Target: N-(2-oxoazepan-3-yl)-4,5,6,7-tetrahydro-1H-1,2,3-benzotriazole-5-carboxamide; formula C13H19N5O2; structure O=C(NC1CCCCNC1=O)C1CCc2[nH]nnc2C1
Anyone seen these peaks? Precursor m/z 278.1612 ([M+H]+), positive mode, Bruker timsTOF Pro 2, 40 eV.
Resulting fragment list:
77.0395|15 = C6H5+, 84.0815|100 = C5H10N+, 93.0579|5 = C6H7N+, 94.0659|49 = C6H8N+, 96.0815|6 = C6H10N+, 111.0924|6 = C6H11N2+, 112.0766|4 = C6H10NO+, 122.0659|71, 129.1032|20 = C6H13N2O+, 149.0829|8 = C7H9N4+, 155.0826|5 = C7H11N2O2+
Collision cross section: 162.3
